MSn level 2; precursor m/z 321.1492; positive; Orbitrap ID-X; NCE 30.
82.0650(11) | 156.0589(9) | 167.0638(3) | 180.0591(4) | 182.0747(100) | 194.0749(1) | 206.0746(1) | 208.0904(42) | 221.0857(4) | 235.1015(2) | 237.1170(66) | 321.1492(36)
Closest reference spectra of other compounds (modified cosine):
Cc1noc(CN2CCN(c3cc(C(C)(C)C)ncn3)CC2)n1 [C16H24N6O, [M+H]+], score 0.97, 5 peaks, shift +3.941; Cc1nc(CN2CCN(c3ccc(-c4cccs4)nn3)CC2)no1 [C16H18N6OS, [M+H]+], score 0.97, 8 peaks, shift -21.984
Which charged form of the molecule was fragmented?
[M+H]+
Formula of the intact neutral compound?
C14H20N6OS
Substructures:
tertiary amine, thioether, piperazine, pyrimidine
SMILES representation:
CSc1ncc(C)c(N2CCN(Cc3noc(C)n3)CC2)n1
